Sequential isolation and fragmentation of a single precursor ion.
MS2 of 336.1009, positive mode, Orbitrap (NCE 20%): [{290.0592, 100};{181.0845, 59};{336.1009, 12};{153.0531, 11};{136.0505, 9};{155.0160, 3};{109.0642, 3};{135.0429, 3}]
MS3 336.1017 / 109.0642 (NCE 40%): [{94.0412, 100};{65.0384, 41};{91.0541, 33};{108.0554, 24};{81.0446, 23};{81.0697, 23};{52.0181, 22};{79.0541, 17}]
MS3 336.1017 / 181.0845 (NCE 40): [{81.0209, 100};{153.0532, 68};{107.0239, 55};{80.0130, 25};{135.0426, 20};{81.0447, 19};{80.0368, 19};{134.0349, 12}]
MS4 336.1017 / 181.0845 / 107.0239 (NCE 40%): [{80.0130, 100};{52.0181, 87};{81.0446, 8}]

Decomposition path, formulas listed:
C15H18N3O4S+, minus C7H7O2S gives C8H11N3O2+, minus C3H8NO gives C5H3N2O+
1. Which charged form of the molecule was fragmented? [M+H]+
2. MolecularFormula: C15H17N3O4S
3. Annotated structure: n12ncc(C(=O)OCC)c1N(S(=O)(=O)c1cccc(C)c1)CC2
